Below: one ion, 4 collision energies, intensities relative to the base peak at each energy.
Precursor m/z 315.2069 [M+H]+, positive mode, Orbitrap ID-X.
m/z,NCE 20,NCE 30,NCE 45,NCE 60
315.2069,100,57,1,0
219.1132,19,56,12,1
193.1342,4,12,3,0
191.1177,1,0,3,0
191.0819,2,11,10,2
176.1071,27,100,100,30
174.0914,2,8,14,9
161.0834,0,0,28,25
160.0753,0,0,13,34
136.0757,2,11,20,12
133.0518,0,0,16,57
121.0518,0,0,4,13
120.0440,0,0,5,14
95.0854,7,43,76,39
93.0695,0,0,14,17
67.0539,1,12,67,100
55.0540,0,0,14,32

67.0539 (C5H7+) becomes the base peak at high energy, while 315.2069 (C19H27N2O2+) holds that role at low energy.
Chemical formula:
C19H26N2O2
SMILES:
COc1ccccc1N1CCC(NC(=O)C(C2CC2)C2CC2)C1
